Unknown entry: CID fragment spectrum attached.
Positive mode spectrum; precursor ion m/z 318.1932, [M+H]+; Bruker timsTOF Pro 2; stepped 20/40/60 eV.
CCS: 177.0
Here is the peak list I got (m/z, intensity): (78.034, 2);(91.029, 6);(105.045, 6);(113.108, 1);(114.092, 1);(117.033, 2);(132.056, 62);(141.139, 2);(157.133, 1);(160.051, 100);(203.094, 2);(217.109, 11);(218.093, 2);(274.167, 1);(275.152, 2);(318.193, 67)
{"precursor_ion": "C16H24N5O2+", "formula": "C16H23N5O2", "groups": "amide; alcohol; tertiary amine; pyridine; imidazole", "smiles": "CC(CO)N1CCCN(C(=O)c2cnc3c(c2)ncn3C)CC1"}
